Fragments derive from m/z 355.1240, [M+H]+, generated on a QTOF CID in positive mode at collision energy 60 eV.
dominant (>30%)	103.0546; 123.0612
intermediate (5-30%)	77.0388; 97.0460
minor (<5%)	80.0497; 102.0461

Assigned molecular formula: C15H19FN4O3S. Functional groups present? methoxy; sulfonamide; benzene ring; pyrrolidine; aryl fluoride. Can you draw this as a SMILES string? c1cc(CS(=O)(=O)N2CC(OC)C(c3c[nH]nn3)C2)c(F)cc1C.
